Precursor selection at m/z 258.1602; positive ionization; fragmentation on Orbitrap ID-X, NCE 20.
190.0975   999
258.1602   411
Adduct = [M+H]+
Formula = C15H19N3O
Fragments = 190.0975 C10H12N3O+
Smiles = O(C)c1ccc(-c2nc(C)nn2C2CCCC2)cc1
